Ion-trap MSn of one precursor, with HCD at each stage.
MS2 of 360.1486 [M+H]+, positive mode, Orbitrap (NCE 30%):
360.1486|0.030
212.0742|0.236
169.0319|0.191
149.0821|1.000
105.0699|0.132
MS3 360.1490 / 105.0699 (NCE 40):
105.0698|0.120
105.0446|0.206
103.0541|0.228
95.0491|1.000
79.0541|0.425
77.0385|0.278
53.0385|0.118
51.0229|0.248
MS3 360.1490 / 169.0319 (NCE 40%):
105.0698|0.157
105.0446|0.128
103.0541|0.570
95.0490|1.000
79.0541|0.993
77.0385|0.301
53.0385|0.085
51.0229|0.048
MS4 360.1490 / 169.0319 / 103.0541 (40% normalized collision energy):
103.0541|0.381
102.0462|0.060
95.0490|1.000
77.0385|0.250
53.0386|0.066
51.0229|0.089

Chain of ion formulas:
C17H22N5O2S+, minus C9H13N5O2S gives C8H9+
C17H22N5O2S+, minus C9H13N5 gives C8H9O2S+, minus H2O2S gives C8H7+
1. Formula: C17H21N5O2S
2. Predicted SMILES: Cc1cc2c(NC(C)c3cccc(S(=O)(=O)N(C)C)c3)nccn2n1
